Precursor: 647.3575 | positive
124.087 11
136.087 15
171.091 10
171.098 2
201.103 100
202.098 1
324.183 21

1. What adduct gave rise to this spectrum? [2M+H]+
2. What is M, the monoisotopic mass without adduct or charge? 323.1746
3. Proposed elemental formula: C18H21N5O
4. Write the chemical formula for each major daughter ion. 324.183 C18H22N5O+; 201.103 C12H13N2O+; 171.091 C11H11N2+; 136.087 C7H10N3+; 124.087 C6H10N3+
5. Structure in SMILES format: Cn1c(CN2CCOC(c3cccc(C#N)c3)C2)nnc1C1CC1
6. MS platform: Bruker timsTOF Pro 2
7. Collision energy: 60 eV
8. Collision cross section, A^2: 236.8
